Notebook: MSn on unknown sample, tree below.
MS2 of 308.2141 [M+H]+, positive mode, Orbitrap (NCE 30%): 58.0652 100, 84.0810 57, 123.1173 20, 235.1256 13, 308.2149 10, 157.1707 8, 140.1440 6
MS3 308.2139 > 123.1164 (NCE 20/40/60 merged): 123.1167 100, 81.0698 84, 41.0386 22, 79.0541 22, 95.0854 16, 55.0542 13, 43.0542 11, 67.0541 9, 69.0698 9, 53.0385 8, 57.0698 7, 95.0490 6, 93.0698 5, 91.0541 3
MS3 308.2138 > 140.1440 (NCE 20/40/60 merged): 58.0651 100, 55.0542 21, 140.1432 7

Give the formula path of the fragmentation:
C17H27FN3O+ -(C8H12FN3O)-> C9H15+
C17H27FN3O+ -(C8H9FN2O)-> C9H18N+
Suggest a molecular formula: C17H26FN3O
Predicted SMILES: CC1(C)CC(NC(=O)NCc2cccc(F)c2)CC(C)(C)N1
